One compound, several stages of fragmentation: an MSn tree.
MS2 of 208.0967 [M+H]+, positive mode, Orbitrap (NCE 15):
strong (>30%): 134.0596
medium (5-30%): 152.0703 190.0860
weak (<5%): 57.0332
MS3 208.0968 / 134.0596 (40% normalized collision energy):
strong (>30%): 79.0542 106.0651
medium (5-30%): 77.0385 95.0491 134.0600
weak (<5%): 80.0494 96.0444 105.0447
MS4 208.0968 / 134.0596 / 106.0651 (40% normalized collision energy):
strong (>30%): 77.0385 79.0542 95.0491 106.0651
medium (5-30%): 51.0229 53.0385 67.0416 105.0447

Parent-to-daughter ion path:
C11H14NO3+, minus C3H6O2 gives C8H8NO+, minus CO gives C7H8N+
What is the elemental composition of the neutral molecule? C11H13NO3. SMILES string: OC(=O)c1cccc(C)c1NC(=O)CC.
